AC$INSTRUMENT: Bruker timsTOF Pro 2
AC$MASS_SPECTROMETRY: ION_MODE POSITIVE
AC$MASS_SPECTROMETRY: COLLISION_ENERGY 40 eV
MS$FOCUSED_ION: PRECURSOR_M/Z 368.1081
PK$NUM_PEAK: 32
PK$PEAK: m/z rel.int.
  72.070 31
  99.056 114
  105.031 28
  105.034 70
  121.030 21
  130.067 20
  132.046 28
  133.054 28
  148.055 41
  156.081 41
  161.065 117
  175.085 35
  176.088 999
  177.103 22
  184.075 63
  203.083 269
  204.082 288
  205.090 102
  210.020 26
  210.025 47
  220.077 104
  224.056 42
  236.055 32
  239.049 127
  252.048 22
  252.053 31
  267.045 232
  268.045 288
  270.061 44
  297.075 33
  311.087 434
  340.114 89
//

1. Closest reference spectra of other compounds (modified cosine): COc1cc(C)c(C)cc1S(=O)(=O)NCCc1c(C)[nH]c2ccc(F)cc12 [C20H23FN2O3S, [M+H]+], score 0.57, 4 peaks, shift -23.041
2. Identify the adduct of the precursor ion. [M+H]+
3. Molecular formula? C16H18FN3O4S
4. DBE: 9
5. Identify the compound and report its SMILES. O=C1CN(S(=O)(=O)c2ccc(C(=O)N3CCC=C(F)C3)cc2)CCN1
